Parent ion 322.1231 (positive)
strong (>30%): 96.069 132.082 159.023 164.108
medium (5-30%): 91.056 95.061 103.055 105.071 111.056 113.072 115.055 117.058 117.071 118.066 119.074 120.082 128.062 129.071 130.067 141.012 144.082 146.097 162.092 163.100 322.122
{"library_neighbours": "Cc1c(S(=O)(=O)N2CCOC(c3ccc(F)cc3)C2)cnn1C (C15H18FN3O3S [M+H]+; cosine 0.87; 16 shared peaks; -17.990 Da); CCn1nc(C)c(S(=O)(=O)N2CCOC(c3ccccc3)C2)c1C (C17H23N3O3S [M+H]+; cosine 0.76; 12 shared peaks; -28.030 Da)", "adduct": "[M+H]+", "formula": "C15H19N3O3S", "name": "4-[(3,5-dimethyl-1H-pyrazol-4-yl)sulfonyl]-2-phenylmorpholine", "smiles": "Cc1n[nH]c(C)c1S(=O)(=O)N1CCOC(c2ccccc2)C1", "instrument": "Bruker timsTOF Pro 2", "collision_energy": "40 eV", "ccs": "177.8"}
